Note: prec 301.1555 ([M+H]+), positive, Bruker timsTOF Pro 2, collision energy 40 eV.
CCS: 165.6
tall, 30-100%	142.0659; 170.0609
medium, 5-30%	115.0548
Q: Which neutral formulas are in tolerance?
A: C14H27ClF2S (-2.6 ppm), C17H20N2O3 (+2.8 ppm), C9H24N4O5S (+4.9 ppm), C12H18F2N6O (-9.3 ppm); 31 CHNOPSFCl formulas within 10 ppm
Q: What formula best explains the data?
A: C17H20N2O3
Q: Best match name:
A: methyl 2-methyl-2-[N-methyl-1-(2-methylquinolin-8-yl)formamido]propanoate
Q: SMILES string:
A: CC(C)(C(=O)OC)N(C)C(=O)c1cccc2ccc(C)nc12
